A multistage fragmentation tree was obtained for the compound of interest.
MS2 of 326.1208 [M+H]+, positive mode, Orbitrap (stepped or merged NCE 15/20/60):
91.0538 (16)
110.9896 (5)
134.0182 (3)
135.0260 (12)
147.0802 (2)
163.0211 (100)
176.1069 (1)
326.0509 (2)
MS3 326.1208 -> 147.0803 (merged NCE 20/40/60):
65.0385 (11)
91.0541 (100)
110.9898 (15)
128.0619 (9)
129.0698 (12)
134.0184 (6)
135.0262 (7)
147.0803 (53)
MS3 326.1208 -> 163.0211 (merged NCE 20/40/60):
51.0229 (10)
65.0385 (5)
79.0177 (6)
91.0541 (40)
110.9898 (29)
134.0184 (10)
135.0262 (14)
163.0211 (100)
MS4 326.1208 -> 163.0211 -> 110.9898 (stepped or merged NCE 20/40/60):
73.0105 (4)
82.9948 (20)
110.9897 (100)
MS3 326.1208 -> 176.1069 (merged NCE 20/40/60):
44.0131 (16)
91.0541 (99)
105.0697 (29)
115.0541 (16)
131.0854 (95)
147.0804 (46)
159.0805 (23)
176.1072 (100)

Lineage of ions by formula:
C19H20NO2S+ -(C9H9NOS)-> C10H11O+
C19H20NO2S+ -(C10H13NO)-> C9H7OS+ -(C4H4)-> C5H3OS+
C19H20NO2S+ -(C8H6OS)-> C11H14NO+
Formula	C19H19NO2S
Smiles	O=C(CCCc1ccccc1)NCc1ccc(-c2ccsc2)o1
